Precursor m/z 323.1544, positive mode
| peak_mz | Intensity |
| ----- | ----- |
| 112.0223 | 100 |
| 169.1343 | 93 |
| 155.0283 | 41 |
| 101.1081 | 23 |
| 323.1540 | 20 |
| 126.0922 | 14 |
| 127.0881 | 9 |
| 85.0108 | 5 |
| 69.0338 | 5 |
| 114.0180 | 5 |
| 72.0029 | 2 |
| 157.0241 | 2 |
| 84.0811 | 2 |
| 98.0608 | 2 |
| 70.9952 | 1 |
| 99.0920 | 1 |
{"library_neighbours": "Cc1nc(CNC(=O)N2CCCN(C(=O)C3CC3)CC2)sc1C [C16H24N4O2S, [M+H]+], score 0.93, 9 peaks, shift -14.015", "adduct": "[M+H]+", "candidate_formulas": "C13H16F2N8 (+1.6 ppm), C15H22N4O2S (+2.4 ppm), C17H23ClN2O2 (+7.2 ppm); 39 CHNOPSFCl formulas within 10 ppm", "formula": "C15H22N4O2S", "smiles": "Cc1cnc(CNC(=O)N2CCCN(C(=O)C3CC3)CC2)s1", "instrument": "Bruker timsTOF Pro 2", "collision_energy": "20/40/60 eV combined", "ccs": "168.3"}
